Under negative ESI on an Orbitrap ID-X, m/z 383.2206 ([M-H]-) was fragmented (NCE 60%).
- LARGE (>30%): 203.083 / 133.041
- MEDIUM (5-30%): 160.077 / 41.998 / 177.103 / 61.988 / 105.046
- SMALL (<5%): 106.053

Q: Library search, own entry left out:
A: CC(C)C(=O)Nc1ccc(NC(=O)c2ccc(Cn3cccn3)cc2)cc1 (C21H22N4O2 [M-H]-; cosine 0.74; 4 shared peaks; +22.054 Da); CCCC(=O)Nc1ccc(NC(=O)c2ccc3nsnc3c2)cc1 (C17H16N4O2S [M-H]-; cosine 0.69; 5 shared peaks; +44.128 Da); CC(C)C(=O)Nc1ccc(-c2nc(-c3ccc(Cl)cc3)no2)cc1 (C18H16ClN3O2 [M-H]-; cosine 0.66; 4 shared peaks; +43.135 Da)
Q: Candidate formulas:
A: C20H28N6O2 (+1.3 ppm), C18H33N4O3P (-3.0 ppm), C19H33ClN4O2 (-3.5 ppm), C25H30F2O (+3.7 ppm); 26 CHNOPSFCl formulas within 5 ppm
Q: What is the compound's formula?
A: C20H28N6O2
Q: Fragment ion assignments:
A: 203.083 C11H11N2O2-, 177.103 C10H13N2O-, 160.077 C10H10NO-, 133.041 C7H5N2O-, 106.053 C6H6N2-, 105.046 C6H5N2-, 41.998 CNO-
Q: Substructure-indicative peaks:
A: 41.998 = cyanate
Q: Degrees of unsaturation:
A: 10
Q: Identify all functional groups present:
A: amide, tertiary amine, urea, benzene ring, piperazine, imidazole
Q: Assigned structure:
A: CC(C)C(=O)Nc1ccc(NC(=O)N2CCN(Cc3nccn3C)CC2)cc1
